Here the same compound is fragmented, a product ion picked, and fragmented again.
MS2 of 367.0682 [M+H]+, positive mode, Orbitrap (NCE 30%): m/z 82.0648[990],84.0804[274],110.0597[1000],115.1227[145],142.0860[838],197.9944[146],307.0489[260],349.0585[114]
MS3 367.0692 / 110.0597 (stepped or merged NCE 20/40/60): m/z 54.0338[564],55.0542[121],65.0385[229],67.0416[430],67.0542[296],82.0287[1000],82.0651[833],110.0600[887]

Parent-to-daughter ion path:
C16H16ClN2O6+, minus C10H8ClNO5 gives C6H8NO+
What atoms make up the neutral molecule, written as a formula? C16H15ClN2O6. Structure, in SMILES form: COC(=O)C1CCN2C(=O)N(c3cc4c(cc3Cl)OCO4)C(=O)C2C1.
